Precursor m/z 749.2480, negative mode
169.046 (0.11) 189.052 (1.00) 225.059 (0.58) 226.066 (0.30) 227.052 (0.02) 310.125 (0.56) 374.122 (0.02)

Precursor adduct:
[2M-H]-
State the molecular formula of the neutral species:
C20H19F2NO4
Exercise: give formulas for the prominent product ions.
310.125 C19H17FNO2-; 189.052 C12H7F2-; 169.046 C12H6F-
Resolved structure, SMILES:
C1CC(N(CC(=O)O)C(=O)c2ccc(-c3ccc(F)cc3)cc2F)CCO1
Name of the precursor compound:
2-(1-{3,4'-difluoro-[1,1'-biphenyl]-4-yl}-N-(oxan-4-yl)formamido)acetic acid
MS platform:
Bruker timsTOF Pro 2
Collision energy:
60 eV
CCS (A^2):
275.4
